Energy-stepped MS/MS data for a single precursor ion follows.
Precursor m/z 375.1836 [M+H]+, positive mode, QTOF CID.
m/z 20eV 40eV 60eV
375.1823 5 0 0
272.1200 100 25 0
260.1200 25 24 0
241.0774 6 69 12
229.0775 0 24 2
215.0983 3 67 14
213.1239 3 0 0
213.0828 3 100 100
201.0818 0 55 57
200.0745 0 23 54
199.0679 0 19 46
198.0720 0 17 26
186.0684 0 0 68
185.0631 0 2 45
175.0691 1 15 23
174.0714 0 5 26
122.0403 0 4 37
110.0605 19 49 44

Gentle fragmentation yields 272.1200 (C15H15FN3O+) as the main ion, while stronger fragmentation makes 213.0828 (C13H10FN2+) the main ion.
formula: C19H23FN4O3
smiles: COC(C)C(=O)NCC1CC(=O)N(C)C1c1cnn(-c2ccc(F)cc2)c1
name: N-{[(2R,3S)-2-[1-(4-fluorophenyl)-1H-pyrazol-4-yl]-1-methyl-5-oxopyrrolidin-3-yl]methyl}-2-methoxypropanamide
